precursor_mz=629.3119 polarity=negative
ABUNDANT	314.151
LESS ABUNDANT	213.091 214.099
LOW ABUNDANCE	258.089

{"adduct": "[2M-H]-", "formula": "C17H21N3O3", "precursor_ion": "C34H41N6O6-", "smiles": "Cc1cc(C(=O)NCc2cccc(C(=O)O)c2)nn1C(C)(C)C", "name": "3-{[(1-tert-butyl-5-methyl-1H-pyrazol-3-yl)formamido]methyl}benzoic acid", "instrument": "Bruker timsTOF Pro 2", "collision_energy": "20/40/60 eV combined", "ccs": "246.0"}
